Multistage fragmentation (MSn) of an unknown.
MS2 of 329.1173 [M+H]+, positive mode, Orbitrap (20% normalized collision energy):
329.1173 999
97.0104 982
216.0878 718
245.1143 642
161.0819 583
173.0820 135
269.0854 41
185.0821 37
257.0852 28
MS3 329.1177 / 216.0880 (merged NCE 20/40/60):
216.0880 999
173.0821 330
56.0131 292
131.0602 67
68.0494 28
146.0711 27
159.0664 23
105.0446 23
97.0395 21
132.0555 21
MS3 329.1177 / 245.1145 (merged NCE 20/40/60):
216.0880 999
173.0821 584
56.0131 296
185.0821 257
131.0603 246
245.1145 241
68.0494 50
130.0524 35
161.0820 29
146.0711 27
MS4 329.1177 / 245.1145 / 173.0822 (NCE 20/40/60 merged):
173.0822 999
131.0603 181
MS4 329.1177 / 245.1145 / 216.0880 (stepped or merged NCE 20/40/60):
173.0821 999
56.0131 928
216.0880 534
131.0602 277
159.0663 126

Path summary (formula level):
C15H17N6OS+, minus C5H7NS gives C10H10N5O+
C15H17N6OS+, minus C4H4S gives C11H13N6O+, minus C2H4N2O gives C9H9N4+
C15H17N6OS+, minus C4H4S gives C11H13N6O+, minus CH3N gives C10H10N5O+
Question: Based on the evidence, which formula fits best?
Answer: C15H16N6OS
Question: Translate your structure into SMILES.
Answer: Cn1nc(-c2cnccn2)cc1CNC(=O)NCc1cccs1
